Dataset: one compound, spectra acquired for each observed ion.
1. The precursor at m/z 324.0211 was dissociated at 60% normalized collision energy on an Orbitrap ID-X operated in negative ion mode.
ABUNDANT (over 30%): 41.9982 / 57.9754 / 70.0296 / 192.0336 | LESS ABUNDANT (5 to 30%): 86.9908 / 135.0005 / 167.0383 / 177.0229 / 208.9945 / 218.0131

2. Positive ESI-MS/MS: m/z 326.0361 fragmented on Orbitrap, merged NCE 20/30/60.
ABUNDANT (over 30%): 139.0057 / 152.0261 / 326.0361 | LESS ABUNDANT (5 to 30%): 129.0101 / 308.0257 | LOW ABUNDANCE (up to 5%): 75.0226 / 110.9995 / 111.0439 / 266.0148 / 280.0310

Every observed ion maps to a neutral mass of 325.0284 from 324.0211 as [M-H]-, 325.0288 from 326.0361 as [M+H]+.
1. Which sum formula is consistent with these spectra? C13H12ClN3O3S
2. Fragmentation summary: from the [M-H]- precursor, 192.0336 C9H7ClN3-, 167.0383 C8H8ClN2-, 86.9908 C3H3OS-, 57.9754 CNS-, 41.9982 CNO-
3. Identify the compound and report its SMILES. CC(=NNC1=NC(=O)C(CC(=O)O)S1)c1ccc(Cl)cc1
